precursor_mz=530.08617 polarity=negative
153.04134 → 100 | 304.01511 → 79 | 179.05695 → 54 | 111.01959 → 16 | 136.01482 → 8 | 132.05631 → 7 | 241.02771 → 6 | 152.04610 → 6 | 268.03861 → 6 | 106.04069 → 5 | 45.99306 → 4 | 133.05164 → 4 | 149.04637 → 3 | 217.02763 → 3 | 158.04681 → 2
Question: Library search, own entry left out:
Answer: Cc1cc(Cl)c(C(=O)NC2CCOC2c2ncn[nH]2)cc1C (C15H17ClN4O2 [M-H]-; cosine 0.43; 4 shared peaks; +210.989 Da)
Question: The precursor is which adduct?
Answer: [M+HCOO]-
Question: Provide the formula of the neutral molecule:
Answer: C20H17Cl2N9O2
Question: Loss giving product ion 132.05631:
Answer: C14H12Cl2N6O4
Question: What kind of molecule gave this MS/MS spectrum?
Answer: Organoheterocyclic compounds > Diazines > Pyrimidines and pyrimidine derivatives
Question: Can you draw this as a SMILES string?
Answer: Nc1nc(NCCNc2ncc(-n3ccnc3)c(-c3ccc(Cl)cc3Cl)n2)ccc1[N+](=O)[O-]
Question: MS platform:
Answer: Orbitrap ID-X
Question: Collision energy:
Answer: NCE 60%
